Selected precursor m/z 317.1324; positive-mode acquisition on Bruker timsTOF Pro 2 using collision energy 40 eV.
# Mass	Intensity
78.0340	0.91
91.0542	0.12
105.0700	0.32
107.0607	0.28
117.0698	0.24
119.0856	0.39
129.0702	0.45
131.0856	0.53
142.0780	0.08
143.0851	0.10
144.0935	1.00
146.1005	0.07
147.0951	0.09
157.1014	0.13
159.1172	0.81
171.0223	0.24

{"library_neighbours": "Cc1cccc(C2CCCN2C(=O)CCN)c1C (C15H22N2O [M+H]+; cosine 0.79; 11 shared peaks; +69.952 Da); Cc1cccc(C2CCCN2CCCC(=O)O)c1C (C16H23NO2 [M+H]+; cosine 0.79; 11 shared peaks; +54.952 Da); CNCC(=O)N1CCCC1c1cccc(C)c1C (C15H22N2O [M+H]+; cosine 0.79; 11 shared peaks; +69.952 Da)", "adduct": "[M+H]+", "candidate_formulas": "C17H20N2O2S (+1.8 ppm), C15H25O3PS (-3.4 ppm), C12H21ClN6S (+4.5 ppm), C8H19F2N6O3P (+8.5 ppm); 52 CHNOPSFCl formulas within 10 ppm", "formula": "C17H20N2O2S", "precursor_ion": "C17H21N2O2S+", "fragments": "159.1172 C12H15+, 144.0935 C11H12+, 131.0856 C10H11+, 129.0702 C10H9+, 119.0856 C9H11+, 117.0698 C9H9+, 105.0700 C8H9+, 78.0340 C5H4N+", "rdbe": "9", "smiles": "Cc1ccc(C2CCN(S(=O)(=O)c3ccccn3)C2)c(C)c1"}
